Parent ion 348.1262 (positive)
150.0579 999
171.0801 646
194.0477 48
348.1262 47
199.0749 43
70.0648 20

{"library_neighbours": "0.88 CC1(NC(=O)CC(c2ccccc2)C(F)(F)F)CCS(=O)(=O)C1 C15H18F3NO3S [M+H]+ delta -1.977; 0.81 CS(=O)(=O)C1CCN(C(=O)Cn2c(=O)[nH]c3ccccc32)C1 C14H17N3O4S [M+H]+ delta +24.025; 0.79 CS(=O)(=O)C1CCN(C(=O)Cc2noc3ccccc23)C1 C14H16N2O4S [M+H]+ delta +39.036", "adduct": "[M+H]+", "neutral_mass": "347.1191", "formula": "C18H21NO4S", "precursor_ion": "C18H22NO4S+", "smiles": "CS(=O)(=O)C1CCN(C(=O)Cc2coc3cc4c(cc23)CCC4)C1", "instrument": "Orbitrap ID-X", "collision_energy": "NCE 30"}
